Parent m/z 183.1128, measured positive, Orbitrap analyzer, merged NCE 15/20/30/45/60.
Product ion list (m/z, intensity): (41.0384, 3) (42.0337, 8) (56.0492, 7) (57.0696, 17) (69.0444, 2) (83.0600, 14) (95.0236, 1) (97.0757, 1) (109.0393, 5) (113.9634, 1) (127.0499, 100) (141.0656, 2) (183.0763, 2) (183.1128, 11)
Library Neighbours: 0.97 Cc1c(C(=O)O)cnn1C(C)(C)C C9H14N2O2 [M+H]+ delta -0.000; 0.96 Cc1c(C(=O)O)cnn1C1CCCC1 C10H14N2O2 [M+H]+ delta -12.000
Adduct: [M+H]+
Formula: C9H14N2O2
Smiles: n1(C(C)(C)C)cc(C(=O)O)c(C)n1
